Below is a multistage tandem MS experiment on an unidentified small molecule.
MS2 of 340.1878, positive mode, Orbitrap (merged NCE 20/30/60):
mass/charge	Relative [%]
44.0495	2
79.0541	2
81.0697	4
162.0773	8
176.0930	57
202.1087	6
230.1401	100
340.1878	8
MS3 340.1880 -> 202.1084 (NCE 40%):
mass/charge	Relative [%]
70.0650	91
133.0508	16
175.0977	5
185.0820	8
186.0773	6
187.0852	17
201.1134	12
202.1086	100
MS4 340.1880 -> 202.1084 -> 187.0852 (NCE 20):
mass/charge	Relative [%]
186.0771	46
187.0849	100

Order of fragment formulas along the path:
C17H22N7O+ -(C7H10N2O)-> C10H12N5+ -(CH3)-> C9H9N5+
Identify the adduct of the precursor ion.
[M+H]+
Molecular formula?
C17H21N7O
Annotated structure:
Cc1cnc(OCC2CCCN(c3ncnc4c3cnn4C)C2)nc1
